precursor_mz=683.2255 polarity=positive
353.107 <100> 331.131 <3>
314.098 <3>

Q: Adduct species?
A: [2M+Na]+
Q: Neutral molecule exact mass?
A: 330.1180
Q: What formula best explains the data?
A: C18H16F2N2O2
Q: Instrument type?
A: Bruker timsTOF Pro 2
Q: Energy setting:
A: 40 eV
Q: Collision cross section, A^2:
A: 244.2
